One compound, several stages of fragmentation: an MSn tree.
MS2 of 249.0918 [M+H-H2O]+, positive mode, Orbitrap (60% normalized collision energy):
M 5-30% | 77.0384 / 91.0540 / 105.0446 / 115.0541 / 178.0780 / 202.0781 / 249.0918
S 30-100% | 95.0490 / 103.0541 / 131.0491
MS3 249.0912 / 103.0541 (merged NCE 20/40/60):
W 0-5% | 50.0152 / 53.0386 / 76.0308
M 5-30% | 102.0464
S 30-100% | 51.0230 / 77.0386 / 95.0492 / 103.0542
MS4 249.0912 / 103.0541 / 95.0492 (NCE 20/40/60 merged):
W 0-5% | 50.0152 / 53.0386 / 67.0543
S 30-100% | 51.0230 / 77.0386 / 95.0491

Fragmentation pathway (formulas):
C17H13O2+, minus C9H6O2 gives C8H7+
{"formula": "C17H14O3", "smiles": "O=C(C=Cc1ccccc1O)C=Cc1ccccc1O", "name": "2-HBA"}
